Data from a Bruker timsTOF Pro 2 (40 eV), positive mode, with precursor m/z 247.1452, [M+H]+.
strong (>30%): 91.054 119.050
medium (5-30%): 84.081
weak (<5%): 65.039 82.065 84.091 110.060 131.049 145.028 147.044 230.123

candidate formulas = C14H18N2O2 (+4.5 ppm), C9H19ClN6 (+7.9 ppm), C11H22N2O2S (-9.2 ppm), C9H18F4N2O (+9.7 ppm); 8 CHNOPSFCl formulas within 10 ppm
formula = C14H18N2O2
fragments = 119.050 C8H7O+, 91.054 C7H7+, 84.081 C5H10N+, 82.065 C5H8N+
groups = amide, primary amine, benzene ring, piperidine
name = 1-(2,3-dihydro-1-benzofuran-2-carbonyl)piperidin-4-amine
smiles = NC1CCN(C(=O)C2Cc3ccccc3O2)CC1
